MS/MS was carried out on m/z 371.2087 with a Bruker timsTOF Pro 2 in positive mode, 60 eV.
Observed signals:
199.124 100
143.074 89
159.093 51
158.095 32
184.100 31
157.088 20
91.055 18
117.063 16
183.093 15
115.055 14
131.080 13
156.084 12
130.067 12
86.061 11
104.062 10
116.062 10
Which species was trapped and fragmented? [M+H]+. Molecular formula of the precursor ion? C20H27N4O3+. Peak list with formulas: 199.124 C13H15N2+; 159.093 C10H11N2+; 143.074 C10H9N+. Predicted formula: C20H26N4O3. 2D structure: CC(=O)N1CC(O)CC1C(=O)NC(C)c1ccc(-n2nc(C)cc2C)cc1.
